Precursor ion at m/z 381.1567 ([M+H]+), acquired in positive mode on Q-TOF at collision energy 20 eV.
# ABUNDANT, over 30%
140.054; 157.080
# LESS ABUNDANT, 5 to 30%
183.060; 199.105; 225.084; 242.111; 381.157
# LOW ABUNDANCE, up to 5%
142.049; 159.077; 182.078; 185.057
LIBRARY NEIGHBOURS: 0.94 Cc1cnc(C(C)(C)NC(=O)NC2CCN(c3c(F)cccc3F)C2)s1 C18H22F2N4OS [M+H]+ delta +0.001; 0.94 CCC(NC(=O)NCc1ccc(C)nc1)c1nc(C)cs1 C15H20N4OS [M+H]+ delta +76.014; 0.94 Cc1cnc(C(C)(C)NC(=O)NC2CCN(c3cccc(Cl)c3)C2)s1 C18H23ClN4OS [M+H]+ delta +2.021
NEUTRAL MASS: 380.1482
CANDIDATE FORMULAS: C18H25FN4S2 (-2.7 ppm), C16H28O8S (-2.8 ppm), C18H22F2N4OS (+3.1 ppm), C20H28O3S2 (+3.8 ppm), C15H18F2N8O2 (-7.0 ppm); 108 CHNOPSFCl formulas within 10 ppm
FORMULA: C18H22F2N4OS
FRAGMENTS: 242.111 C11H14F2N3O+; 225.084 C11H11F2N2O+; 199.105 C10H13F2N2+; 183.060 C8H11N2OS+
SMILES: Cc1csc(C(C)(C)NC(=O)NC2CCN(c3c(F)cccc3F)C2)n1
